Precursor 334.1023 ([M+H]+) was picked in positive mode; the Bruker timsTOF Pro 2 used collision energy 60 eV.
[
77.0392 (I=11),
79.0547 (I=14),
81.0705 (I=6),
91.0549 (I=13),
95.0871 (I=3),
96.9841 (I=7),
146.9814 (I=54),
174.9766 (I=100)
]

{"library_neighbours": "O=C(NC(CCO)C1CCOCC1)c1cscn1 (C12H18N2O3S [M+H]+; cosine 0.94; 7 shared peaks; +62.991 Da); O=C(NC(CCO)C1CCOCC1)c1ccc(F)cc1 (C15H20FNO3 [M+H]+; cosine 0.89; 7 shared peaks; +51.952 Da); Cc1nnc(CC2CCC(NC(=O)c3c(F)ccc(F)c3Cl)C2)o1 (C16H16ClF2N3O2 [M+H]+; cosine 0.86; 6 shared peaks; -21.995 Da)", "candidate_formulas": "C15H18ClF2NO3 (+2.1 ppm), C11H22F2NO4PS (-7.5 ppm), C10H15N5O8 (+8.9 ppm), C21H16ClNO (+9.0 ppm), C11H14F3N7S (-10.0 ppm); 71 CHNOPSFCl formulas within 10 ppm", "formula": "C15H18ClF2NO3", "precursor_ion": "C15H19ClF2NO3+", "smiles": "O=C(NC(CCO)C1CCOCC1)c1cc(F)c(Cl)cc1F"}
